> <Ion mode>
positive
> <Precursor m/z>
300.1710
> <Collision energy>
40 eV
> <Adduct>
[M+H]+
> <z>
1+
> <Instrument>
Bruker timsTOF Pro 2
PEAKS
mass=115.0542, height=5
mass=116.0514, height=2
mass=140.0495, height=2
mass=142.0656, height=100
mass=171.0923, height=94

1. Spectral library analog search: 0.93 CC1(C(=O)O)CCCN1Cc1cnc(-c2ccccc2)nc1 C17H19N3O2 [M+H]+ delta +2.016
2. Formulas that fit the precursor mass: C17H21N3O2 (+1.2 ppm), C12H24F3N3S (-1.9 ppm), C11H23F2N3O4 (-6.5 ppm), C9H26ClN7S (-7.3 ppm); 22 CHNOPSFCl formulas within 10 ppm
3. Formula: C17H21N3O2
4. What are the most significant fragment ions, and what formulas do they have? 171.0923 C11H11N2+, 142.0656 C10H8N+
5. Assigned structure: NC(=O)C1(CNCc2ccc3ccccc3n2)CCOCC1
